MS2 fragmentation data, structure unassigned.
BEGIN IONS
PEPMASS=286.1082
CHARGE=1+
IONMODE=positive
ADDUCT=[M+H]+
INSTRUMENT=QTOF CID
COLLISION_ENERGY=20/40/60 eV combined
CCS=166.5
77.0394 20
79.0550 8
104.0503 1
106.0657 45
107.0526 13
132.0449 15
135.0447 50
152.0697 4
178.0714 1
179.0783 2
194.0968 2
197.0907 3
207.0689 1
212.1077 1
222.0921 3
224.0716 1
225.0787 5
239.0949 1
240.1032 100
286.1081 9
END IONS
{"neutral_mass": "285.1001", "precursor_ion": "C16H16NO4+", "fragments": "240.1032 C15H14NO2+; 225.0787 C14H11NO2+; 152.0697 C8H10NO2+; 135.0447 C8H7O2+; 132.0449 C8H6NO+; 106.0657 C7H8N+; 79.0550 C6H7+; 77.0394 C6H5+", "neutral_losses": "CH2O2 (formic acid (or H2O + CO)) to 240.1032", "diagnostic_ions": "77.0394 = phenyl", "formula": "C16H15NO4", "rdbe": "10", "groups": "carboxylic acid; amide; phenol; benzene ring", "smiles": "Cc1ccc(C(=O)Nc2cccc(CC(=O)O)c2)c(O)c1"}
